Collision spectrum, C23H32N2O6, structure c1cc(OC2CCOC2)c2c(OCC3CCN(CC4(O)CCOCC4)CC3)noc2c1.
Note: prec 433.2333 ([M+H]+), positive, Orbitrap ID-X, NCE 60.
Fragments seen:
67.054   17 = C5H7+, 69.070   11 = C5H9+, 79.054   7 = C6H7+, 87.044   12 = C4H7O2+
97.064   21 = C6H9O+, 98.096   76 = C6H12N+, 194.154   26 = C12H20NO+, 212.165   100 = C12H22NO2+
